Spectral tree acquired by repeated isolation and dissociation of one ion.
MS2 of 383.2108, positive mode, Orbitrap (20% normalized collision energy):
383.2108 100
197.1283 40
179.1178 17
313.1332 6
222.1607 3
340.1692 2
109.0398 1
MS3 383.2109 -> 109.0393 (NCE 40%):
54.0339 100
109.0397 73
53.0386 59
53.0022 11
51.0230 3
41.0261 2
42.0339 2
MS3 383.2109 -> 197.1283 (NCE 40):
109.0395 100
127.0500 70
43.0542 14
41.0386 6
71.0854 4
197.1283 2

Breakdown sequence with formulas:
C18H31N4O3S+ -(C13H26N2O2S)-> C5H5N2O+
Fragmented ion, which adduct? [M+H]+
Empirical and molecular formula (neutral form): C18H30N4O3S
Predicted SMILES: CCC(CC)n1nc(C(=O)N2CCN(C3CCS(=O)(=O)C3)CC2)cc1C
